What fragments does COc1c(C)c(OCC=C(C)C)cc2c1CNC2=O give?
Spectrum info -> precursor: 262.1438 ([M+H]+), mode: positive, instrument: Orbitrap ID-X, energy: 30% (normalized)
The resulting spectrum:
| m/z | rel. int. |
|---|---|
| 151.0755 | 13 |
| 165.0549 | 3 |
| 179.0581 | 2 |
| 193.0737 | 2 |
| 194.0814 | 100 |
